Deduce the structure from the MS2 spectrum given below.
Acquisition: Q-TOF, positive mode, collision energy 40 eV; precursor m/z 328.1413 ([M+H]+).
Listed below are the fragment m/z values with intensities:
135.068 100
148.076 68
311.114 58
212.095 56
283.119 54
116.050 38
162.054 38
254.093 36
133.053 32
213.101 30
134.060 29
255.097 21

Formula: C16H17N5O3
Smiles: COc1ccc(C(N)=O)cc1NCCn1nc2ccccn2c1=O
